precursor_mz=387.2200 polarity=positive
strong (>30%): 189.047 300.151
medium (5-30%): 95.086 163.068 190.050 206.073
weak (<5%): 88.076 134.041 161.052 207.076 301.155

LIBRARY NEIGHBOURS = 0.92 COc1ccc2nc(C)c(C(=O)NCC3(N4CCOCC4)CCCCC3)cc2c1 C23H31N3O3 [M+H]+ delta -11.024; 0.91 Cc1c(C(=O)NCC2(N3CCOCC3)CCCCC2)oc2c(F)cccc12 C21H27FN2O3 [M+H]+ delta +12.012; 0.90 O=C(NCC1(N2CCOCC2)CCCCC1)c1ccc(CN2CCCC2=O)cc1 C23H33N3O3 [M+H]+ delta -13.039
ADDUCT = [M+H]+
CANDIDATE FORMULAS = C18H28F2N4O3 (-0.6 ppm), C13H34N6O3S2 (-1.7 ppm), C21H27FN4O2 (+2.4 ppm), C11H31FN10S2 (-8.1 ppm), C19H26F4N4 (+8.7 ppm); 68 CHNOPSFCl formulas within 10 ppm
FORMULA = C21H27FN4O2
GROUPS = amide; tertiary amine; benzene ring; morpholine; imidazole; aryl fluoride
SMILES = O=C(NCC1(N2CCOCC2)CCCCC1)c1cncn1-c1ccc(F)cc1
INSTRUMENT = Bruker timsTOF Pro 2
COLLISION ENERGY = 40 eV
CCS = 189.7
